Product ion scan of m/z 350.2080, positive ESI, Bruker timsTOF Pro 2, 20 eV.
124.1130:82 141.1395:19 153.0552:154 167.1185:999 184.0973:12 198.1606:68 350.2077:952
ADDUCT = [M+H]+
FORMULA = C18H27N3O4
SMILES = O=C(NC1CCN(CC=C)CC1)N(C)Cc1cc(C(=O)OC)c(C)o1
